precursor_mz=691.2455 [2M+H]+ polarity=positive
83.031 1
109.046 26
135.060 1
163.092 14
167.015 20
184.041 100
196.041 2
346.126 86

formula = C19H17F2NO3
fragments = 163.092 C11H12F+
smiles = O=C(O)c1ccc(C(=O)NC2(Cc3cccc(F)c3)CCC2)c(F)c1
instrument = Bruker timsTOF Pro 2
collision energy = stepped 20/40/60 eV
